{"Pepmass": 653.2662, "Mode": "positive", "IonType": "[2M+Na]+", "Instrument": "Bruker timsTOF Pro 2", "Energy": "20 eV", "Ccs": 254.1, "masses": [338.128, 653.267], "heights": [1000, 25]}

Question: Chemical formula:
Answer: C17H18FN3O2
